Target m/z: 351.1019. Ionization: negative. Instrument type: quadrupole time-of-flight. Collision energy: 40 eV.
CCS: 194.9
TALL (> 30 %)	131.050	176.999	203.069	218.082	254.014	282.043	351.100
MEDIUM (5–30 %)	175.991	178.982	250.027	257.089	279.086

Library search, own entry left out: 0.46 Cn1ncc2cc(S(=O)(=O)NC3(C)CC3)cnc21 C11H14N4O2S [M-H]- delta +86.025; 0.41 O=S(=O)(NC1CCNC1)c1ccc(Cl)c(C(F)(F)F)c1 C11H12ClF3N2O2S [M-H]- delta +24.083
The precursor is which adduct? [M-H]-
Neutral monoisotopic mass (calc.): 352.1093
Candidate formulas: C16H20N2O5S (-0.3 ppm), C16H17F5O3 (-1.7 ppm), C14H25O6PS (-5.0 ppm), C15H25ClO5S (-5.5 ppm), C9H20F3N4O5P (-9.0 ppm); 104 CHNOPSFCl formulas within 10 ppm
Determine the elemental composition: C16H20N2O5S
Which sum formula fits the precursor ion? C16H19N2O5S-
Main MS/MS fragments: 282.043 C12H12NO5S-; 254.014 C10H8NO5S-; 131.050 C9H7O-
Putative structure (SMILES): CCOC(=O)c1oc2ccc(S(=O)(=O)NC3CCNC3)cc2c1C
